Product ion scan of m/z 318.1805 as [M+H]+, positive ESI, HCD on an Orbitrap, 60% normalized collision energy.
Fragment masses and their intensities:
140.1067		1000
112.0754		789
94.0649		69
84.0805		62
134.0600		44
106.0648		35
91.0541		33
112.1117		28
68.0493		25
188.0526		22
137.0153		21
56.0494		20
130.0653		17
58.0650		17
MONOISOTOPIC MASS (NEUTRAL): 317.1739
Ion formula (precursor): C17H24N3O3+
m/z 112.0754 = C6H10NO+
What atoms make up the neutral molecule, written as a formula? C17H23N3O3
Degrees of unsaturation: 8
Functional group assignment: amide; tertiary amine; benzene ring; morpholine
Report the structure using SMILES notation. c1cc(NC(=O)C2(N3CCOCC3)CCC2)cc(C(=O)NC)c1
